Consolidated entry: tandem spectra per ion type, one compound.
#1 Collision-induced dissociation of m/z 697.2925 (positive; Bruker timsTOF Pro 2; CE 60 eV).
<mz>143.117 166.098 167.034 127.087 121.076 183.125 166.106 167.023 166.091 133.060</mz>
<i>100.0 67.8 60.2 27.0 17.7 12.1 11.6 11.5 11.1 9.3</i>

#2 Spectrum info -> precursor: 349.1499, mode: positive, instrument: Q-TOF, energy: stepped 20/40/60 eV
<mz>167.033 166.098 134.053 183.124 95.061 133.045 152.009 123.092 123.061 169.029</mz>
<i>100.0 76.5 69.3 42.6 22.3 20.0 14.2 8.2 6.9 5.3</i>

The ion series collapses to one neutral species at 348.1426 from 697.2925 as [2M+H]+; 348.1426 from 349.1499 as [M+H]+.
FORMULA: C17H21FN4OS
FRAGMENTS: from the [M+H]+ precursor, 183.124 C8H15N4O+, 167.033 C9H8FS+, 166.098 C8H12N3O+, 134.053 C9H7F+, 95.061 C5H7N2+
SMILES: Cc1[nH]ncc1CCCNC(=O)NC1CCSc2c(F)cccc21
